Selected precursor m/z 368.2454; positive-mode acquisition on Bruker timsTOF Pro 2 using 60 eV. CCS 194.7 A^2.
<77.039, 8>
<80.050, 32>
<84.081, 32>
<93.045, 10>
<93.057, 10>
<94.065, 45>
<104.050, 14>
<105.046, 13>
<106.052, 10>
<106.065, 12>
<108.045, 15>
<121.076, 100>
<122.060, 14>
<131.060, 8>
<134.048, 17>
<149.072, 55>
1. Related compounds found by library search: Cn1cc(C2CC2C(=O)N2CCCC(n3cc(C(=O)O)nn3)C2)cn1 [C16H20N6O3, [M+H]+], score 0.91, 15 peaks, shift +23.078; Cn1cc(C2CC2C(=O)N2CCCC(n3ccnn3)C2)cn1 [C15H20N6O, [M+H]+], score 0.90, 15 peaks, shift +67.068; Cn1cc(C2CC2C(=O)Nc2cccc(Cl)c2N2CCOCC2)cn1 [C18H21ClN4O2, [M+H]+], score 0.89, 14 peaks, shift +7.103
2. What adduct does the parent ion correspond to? [M+H]+
3. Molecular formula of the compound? C21H29N5O
4. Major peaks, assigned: 149.072 C8H9N2O+; 122.060 C7H8NO+; 121.076 C7H9N2+; 108.045 C6H6NO+; 104.050 C7H6N+; 94.065 C6H8N+; 84.081 C5H10N+; 80.050 C5H6N+
5. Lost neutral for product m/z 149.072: C13H21N3
6. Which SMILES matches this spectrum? CN(C(=O)C1CC1c1cnn(C)c1)C1CCN(CCc2ccncc2)CC1
